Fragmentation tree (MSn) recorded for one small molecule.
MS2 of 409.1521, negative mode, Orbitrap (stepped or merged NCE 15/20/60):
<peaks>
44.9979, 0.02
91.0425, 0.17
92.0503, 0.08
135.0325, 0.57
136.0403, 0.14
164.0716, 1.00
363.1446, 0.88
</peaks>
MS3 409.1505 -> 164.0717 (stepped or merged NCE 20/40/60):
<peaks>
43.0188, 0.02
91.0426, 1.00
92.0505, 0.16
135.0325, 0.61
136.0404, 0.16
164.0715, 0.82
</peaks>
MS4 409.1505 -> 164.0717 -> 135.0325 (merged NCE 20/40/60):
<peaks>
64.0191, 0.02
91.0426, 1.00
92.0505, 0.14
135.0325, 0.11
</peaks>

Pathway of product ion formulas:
C21H21N4O5- -(C12H11N3O3)-> C9H10NO2- -(C2H5)-> C7H5NO2-
{"adduct": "[M+HCOO]-", "formula": "C20H20N4O3", "smiles": "CCOC(=O)c1ccc(NC(=O)NCc2ccc(-n3cccn3)cc2)cc1"}
